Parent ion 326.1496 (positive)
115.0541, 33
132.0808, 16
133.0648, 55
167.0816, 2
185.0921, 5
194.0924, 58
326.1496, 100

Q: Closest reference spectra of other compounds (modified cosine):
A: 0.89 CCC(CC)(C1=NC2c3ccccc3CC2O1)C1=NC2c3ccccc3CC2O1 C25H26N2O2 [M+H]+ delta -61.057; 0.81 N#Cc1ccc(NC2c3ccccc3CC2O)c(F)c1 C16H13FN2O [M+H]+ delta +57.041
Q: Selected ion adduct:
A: [M+H-H2O]+
Q: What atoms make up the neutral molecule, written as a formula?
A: C18H21N3O4
Q: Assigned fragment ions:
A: 194.0924 C9H12N3O2+, 133.0648 C9H9O+, 115.0541 C9H7+
Q: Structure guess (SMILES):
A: O=C(CN1C(=O)NC2(CCCC2)C1=O)NC1c2ccccc2CC1O
Q: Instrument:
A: Orbitrap ID-X
Q: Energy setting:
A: NCE 20
